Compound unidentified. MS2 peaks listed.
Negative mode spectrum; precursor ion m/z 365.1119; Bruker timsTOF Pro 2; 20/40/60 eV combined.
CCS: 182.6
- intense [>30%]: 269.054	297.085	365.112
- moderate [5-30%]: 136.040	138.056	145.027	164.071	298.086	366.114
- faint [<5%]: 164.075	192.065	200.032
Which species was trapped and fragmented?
[M-H]-
Formula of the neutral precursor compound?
C18H17F3N2O3
Annotated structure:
O=C(NCc1cccc(C(F)(F)F)c1)C1CCCN1C(=O)c1ccco1
